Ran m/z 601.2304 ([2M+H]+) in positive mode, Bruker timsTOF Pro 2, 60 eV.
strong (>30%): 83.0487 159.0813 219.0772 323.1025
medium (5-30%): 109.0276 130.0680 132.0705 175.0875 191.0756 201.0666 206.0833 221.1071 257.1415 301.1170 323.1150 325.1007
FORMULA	C16H16N2O4
FRAGMENTS	132.0705 C8H8N2+; 130.0680 C9H8N+; 83.0487 C5H7O+
SMILES	C1(=O)OCCN1c1cccc(NC(=O)c2occc2C)c1C
